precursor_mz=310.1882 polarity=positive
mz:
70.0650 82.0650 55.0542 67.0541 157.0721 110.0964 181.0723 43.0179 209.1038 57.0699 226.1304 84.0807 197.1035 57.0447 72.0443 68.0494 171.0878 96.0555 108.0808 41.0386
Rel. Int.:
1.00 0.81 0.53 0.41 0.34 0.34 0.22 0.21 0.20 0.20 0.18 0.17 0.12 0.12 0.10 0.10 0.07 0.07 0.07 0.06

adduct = [M+H]+
candidate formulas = C11H24FN5O4 (-1.0 ppm), C12H28N3O4P (-2.7 ppm), C14H23N5O3 (+2.7 ppm), C12H25F2N5S (+3.4 ppm); 6 CHNOPSFCl formulas within 5 ppm
formula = C14H23N5O3
smiles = COc1nc(NC2CCN(C3CCOCC3)C2)nc(OC)n1
name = 4,6-dimethoxy-N-[1-(oxan-4-yl)pyrrolidin-3-yl]-1,3,5-triazin-2-amine
instrument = Orbitrap ID-X
collision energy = NCE 60%
